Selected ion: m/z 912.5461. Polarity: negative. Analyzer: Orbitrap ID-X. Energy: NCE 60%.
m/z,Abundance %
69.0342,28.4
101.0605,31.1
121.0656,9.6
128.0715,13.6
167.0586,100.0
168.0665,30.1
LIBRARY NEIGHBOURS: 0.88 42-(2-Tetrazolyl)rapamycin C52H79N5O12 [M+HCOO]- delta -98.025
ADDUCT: [M-H]-
FORMULA: C51H79NO13
FRAGMENTS: 168.0665 C8H10NO3-; 167.0586 C8H9NO3-; 128.0715 C6H10NO2-; 101.0605 C5H9O2-; 69.0342 C4H5O-
RDBE: 13
SMILES: COC(CC1CCC(C)C(O)(C(=O)C(=O)N2CCCCC2C(=O)O)O1)C(C)=CC=CC=CC(C)CC(C)C(=O)C(OC)C(O)C(C)=CC(C)C(=O)C=CC(C)CC1CCC(O)C(OC)C1
NAME: Seco Rapamycin
